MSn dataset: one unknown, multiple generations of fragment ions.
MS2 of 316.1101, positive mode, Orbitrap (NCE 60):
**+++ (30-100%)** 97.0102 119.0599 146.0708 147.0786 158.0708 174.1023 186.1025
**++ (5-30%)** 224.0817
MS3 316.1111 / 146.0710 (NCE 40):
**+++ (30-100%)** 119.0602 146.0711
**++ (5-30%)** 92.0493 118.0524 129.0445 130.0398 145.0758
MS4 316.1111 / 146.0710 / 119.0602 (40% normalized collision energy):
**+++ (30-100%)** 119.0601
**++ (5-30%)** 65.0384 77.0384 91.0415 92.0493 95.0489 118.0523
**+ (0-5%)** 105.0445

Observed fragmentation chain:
C16H18N3O2S+, minus C8H10O2S gives C8H8N3+, minus CHN gives C7H7N2+
ADDUCT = [M+H]+
FORMULA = C16H17N3O2S
SMILES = O=C(Cn1c(NCCCO)nc2ccccc21)c1cccs1
NAME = 2-{2-[(3-hydroxypropyl)amino]-1H-benzimidazol-1-yl}-1-(2-thienyl)ethanone
